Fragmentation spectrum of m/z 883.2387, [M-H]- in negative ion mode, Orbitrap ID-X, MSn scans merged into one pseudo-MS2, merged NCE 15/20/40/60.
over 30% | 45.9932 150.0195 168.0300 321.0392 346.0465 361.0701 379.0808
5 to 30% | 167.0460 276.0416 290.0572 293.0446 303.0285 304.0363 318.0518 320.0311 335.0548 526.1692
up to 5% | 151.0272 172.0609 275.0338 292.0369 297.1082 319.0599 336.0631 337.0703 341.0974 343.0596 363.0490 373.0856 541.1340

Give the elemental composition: C41H44N2O20. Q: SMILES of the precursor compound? COc1cccc2c1C(=O)c1c(O)c3c(c(O)c1C2=O)CC(O)(C(C)=O)CC3OC1CC(NC(=O)OCc2ccc(OC3OC(CO)C(O)C(O)C3O)c([N+](=O)[O-])c2)C(O)C(C)O1. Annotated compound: Daun02.
